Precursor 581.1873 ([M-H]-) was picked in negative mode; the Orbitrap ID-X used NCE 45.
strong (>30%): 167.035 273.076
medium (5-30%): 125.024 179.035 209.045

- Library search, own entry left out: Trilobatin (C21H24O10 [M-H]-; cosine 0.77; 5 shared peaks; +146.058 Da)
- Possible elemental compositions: C24H38Cl2F2N6S2 (+0.2 ppm), C27H34O14 (-0.5 ppm), C31H38Cl2F2O2S (+1.4 ppm); 356 CHNOPSFCl formulas within 5 ppm
- What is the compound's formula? C27H34O14
- What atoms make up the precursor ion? C27H33O14-
- Identify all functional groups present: ketone, phenol, alcohol, glycoside, benzene ring
- Structure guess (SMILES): CC1OC(OC2C(Oc3cc(O)c(C(=O)CCc4ccc(O)cc4)c(O)c3)OC(CO)C(O)C2O)C(O)C(O)C1O
- What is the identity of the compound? naringin dihydrochalcone
